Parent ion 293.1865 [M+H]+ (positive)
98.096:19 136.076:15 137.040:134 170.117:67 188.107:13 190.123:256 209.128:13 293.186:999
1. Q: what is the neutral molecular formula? C16H24N2O3
2. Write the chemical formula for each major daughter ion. 190.123 C12H16NO+; 170.117 C9H16NO2+
3. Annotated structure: COc1ccccc1N1CCC(NC(=O)C(C)OC)CC1
4. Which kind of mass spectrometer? Orbitrap ID-X
5. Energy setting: NCE 20
